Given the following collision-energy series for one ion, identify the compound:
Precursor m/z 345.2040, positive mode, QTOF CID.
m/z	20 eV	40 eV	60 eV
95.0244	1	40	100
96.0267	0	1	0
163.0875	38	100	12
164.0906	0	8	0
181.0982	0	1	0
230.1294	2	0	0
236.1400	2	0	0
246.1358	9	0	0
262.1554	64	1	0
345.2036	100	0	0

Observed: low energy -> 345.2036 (C17H25N6O2+) base peak; high energy -> 95.0244 (C4H3N2O+) base peak.
How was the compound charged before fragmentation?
[M+H]+
Give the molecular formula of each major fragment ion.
262.1554 C14H20N3O2+; 163.0875 C9H11N2O+; 95.0244 C4H3N2O+
Formula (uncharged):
C17H24N6O2
Translate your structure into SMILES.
COC1CC(c2nncn2C)N(C(=O)c2ccn(C3CCCC3)n2)C1
